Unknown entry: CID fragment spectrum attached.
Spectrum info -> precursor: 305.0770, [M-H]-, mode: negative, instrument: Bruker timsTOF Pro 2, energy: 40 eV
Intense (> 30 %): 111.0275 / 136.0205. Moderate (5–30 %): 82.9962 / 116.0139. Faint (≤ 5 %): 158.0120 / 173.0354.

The [M-H]- assignment implies a neutral mass of 305.0770 + 1.0073 = 306.0843 Da.
Taking C15H15FN2O2S from the 60 candidates at 10 ppm (+1.5 ppm error, RDBE 9).
Observed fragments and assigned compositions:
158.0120 C8H2N2O2-, loss of C7H12FS
136.0205 C7H3FNO-, loss of C8H11NOS
116.0139 C7H2NO-, loss of C8H12FNOS
111.0275 C6H7S-, loss of C9H7FN2O2
82.9962 C4H3S-, loss of C11H11FN2O2
The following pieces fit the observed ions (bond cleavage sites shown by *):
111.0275 *c1sccc1CC
82.9962 *c1ccsc1*
Final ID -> CCc1ccsc1C(=O)Nc1ccc(F)c(C(=O)NC)c1 | C15H15FN2O2S
